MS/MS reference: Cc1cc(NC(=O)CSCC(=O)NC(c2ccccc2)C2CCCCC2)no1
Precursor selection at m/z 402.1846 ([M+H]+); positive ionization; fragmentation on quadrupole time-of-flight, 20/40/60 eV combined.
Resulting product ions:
mz,intensity
81.070,6
91.055,100
95.086,9
99.056,30
104.017,9
105.070,18
132.012,6
173.133,33
185.039,5
213.033,7
230.060,47
402.186,6
CCS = 197.2
